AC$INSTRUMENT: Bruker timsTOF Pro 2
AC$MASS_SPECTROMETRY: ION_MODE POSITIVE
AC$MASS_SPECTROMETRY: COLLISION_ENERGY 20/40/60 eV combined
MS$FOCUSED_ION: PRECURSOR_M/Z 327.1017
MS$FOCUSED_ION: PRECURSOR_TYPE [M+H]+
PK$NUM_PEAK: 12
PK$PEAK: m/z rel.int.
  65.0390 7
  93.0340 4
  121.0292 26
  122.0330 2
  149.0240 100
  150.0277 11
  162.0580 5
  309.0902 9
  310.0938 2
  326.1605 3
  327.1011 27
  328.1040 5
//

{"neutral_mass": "326.0936", "fragments": "309.0902 C14H17N2O4S+, 149.0240 C8H5O3+, 121.0292 C7H5O2+", "formula": "C14H18N2O5S", "name": "4-{[(1-methanesulfonylpyrrolidin-3-yl)methyl]carbamoyl}benzoic acid", "smiles": "c1(C(=O)O)ccc(C(=O)NCC2CCN(S(C)(=O)=O)C2)cc1"}
